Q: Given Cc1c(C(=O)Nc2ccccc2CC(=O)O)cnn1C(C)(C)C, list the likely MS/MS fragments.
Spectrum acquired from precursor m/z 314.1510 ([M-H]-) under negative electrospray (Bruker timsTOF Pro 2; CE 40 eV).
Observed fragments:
small peaks (below 5%): [132.0460 212.0822 270.1619]
mid-size peaks (5-30%): [80.0504 106.0661 121.0768 198.0668 214.0983]
big peaks (above 30% of base peak): [81.0456 137.1081]
